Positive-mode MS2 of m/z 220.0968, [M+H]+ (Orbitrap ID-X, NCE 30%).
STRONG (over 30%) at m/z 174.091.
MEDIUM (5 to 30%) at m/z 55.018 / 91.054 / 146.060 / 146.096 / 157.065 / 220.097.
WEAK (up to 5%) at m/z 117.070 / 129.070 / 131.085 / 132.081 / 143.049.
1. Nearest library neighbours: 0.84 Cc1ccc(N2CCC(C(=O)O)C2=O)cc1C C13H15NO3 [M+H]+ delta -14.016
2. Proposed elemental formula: C12H13NO3
3. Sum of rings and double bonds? 7
4. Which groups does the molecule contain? carboxylic acid, lactam, benzene ring
5. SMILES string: O=C1CCC(C(=O)O)(c2ccccc2)CN1
